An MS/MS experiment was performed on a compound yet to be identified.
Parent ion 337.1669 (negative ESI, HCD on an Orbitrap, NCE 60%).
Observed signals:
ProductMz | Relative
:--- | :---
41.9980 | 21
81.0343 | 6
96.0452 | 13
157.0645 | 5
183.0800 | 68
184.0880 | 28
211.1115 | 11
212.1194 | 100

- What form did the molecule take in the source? [M-H]-
- Calculate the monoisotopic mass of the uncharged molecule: 338.1743
- Report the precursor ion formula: C19H21N4O2-
- Label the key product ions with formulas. 212.1194 C13H14N3-; 184.0880 C11H10N3-; 183.0800 C11H9N3-; 96.0452 C5H6NO-; 41.9980 CNO-
- What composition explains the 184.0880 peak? C11H10N3-
- Any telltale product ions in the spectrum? 41.9980 = cyanate
- MolecularFormula: C19H22N4O2
- RDB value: 11
- Resolved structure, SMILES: O=C1CCCC(C(=O)Nc2ccc(-c3ncc4n3CCCC4)cc2)N1
